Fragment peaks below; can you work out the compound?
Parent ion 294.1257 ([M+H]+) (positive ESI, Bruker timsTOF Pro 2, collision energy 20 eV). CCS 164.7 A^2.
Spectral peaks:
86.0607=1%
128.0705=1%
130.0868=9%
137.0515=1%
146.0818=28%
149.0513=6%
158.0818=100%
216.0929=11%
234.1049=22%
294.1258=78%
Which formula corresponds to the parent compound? C14H16FN3O3
Best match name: methyl 1-[(4-fluoro-1H-1,3-benzodiazol-2-yl)methyl]-4-hydroxypyrrolidine-2-carboxylate
Which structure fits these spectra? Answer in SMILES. COC(=O)C1CC(O)CN1Cc1nc2c(F)cccc2[nH]1
